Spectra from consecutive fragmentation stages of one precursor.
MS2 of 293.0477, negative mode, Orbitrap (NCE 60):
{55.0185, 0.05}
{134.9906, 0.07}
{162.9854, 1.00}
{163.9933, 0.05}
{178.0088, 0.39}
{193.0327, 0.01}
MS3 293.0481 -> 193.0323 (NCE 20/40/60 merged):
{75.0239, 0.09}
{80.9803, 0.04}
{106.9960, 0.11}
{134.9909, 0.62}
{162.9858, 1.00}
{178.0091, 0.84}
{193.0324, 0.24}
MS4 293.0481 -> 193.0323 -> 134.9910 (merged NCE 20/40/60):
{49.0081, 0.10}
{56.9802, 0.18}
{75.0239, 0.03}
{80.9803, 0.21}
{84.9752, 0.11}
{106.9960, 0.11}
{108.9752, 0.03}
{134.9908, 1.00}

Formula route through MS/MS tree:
C14H13O5S- -(C4H4O3)-> C10H9O2S- -(C3H6O)-> C7H3OS-
1. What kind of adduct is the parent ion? [M-H]-
2. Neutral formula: C14H14O5S
3. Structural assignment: O(C)c1cc2sc(C(=O)CCC(=O)O)cc2cc1OC
4. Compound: MSA-2
